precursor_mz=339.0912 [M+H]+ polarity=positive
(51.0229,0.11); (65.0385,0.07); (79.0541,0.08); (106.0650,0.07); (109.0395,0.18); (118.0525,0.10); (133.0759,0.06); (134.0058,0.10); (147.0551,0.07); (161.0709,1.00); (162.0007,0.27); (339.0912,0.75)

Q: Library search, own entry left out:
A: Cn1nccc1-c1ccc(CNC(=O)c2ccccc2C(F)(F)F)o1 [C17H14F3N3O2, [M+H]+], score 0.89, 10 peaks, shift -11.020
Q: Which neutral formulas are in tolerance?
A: C17H14N4O2S (+0.5 ppm), C14H21ClFO4P (-3.2 ppm), C15H21Cl2FO3 (-3.7 ppm); 48 CHNOPSFCl formulas within 5 ppm
Q: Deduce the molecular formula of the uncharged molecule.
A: C17H14N4O2S
Q: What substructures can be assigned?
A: amide, benzene ring, furan, pyrazole, thiazole
Q: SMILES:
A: Cn1nccc1-c1ccc(CNC(=O)c2ccc3ncsc3c2)o1
Q: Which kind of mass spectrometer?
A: Orbitrap ID-X, MSn scans merged into one pseudo-MS2
Q: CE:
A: merged NCE 20/40/45/60
